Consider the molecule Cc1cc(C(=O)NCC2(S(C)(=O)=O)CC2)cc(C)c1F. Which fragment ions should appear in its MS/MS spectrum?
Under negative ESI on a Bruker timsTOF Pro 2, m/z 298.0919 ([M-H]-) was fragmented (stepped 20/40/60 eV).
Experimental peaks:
(63.9636,215) (O2S-)
(78.9868,701) (CH3O2S-)
(119.0173,209) (C4H7O2S-)
(218.0986,58) (C13H13FNO-)
(298.0922,1000) (C14H17FNO3S-)
CCS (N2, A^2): 171.8
